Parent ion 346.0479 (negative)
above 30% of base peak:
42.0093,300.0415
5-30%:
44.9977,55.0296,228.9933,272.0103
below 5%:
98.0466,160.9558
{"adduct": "[M+HCOO]-", "neutral_mass": "301.0497", "candidate_formulas": "C11H13Cl2N5O (-0.1 ppm), C9H11F4N3O2S (-3.7 ppm), C8H17FN3O2PS2 (+4.4 ppm); 27 CHNOPSFCl formulas within 5 ppm", "formula": "C11H13Cl2N5O", "fragments": "300.0415 C11H12Cl2N5O-, 272.0103 C9H8Cl2N5O-", "neutral_losses": "CH2O2 (formic acid from the adduct) to 300.0415", "smiles": "c1(CNc2nnnn2C)cc(Cl)cc(Cl)c1OCC", "instrument": "Orbitrap ID-X", "collision_energy": "NCE 15/20/60 merged"}
